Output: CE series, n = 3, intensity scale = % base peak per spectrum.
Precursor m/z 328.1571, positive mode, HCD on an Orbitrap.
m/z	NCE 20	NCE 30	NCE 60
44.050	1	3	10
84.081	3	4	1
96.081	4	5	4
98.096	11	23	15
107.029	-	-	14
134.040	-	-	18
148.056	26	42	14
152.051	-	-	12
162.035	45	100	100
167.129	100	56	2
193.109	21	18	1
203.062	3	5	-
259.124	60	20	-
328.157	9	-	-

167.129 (C8H15N4+) rules the low-energy spectrum, and 162.035 (C9H5FNO+) rules the high-energy one.
Adduct	[M+H]+
Fragments	259.124 C15H16FN2O+; 193.109 C9H13N4O+; 167.129 C8H15N4+; 162.035 C9H5FNO+; 134.040 C8H5FN+; 98.096 C6H12N+; 44.050 C2H6N+
Formula	C17H18FN5O
Smiles	O=C(c1cc2cc(F)ccc2[nH]1)N1CCCC(Cn2ccnn2)C1
